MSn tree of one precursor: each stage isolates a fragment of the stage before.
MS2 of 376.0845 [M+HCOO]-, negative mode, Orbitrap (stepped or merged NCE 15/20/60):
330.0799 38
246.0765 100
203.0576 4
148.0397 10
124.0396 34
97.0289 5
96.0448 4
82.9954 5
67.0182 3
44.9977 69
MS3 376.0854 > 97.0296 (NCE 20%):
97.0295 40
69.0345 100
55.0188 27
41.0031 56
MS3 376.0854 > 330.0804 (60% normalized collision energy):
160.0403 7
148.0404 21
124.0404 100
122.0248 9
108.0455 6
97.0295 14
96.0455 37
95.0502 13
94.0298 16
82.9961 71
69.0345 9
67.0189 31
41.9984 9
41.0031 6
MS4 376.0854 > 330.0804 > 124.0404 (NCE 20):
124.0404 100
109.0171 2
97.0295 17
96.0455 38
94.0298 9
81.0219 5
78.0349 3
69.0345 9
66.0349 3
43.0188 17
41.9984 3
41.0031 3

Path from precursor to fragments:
C18H18NO6S- -(C13H13NO4S)-> C5H5O2-
C18H18NO6S- -(CH2O2)-> C17H16NO4S- -(C11H10O2S)-> C6H6NO2-
Q: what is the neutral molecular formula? C17H17NO4S
Propose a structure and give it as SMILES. Cc1cc(C(=O)NCC(O)(c2ccoc2)c2cccs2)c(C)o1
